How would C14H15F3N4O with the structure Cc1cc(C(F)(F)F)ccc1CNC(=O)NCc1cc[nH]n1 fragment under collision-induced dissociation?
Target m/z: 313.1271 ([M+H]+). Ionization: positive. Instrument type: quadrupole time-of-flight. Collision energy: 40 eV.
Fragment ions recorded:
81.045 999 C4H5N2+
98.072 122 C4H8N3+
133.046 29
173.058 561 C9H8F3+
